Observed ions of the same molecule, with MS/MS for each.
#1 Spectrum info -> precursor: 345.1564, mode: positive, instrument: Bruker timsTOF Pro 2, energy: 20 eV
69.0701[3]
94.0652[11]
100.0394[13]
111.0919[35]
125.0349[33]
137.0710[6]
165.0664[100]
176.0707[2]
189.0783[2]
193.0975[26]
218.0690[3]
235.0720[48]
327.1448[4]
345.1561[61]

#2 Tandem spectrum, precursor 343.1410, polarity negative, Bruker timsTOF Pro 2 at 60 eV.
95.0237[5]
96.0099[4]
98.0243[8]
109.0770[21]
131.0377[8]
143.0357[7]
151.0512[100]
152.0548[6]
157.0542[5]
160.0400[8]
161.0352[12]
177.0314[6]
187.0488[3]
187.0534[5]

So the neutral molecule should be 344.1491 from 345.1564 as [M+H]+; 344.1483 from 343.1410 as [M-H]-.
1. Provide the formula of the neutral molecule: C17H20N4O4
2. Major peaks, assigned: from the [M-H]- precursor, 177.0314 C8H5N2O3-, 161.0352 C8H5N2O2-, 160.0400 C9H6NO2-, 151.0512 C7H7N2O2-, 109.0770 C6H9N2-
3. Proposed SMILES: Cc1ccc([N+](=O)[O-])cc1NC(=O)CCc1nc(C2CCCC2)no1
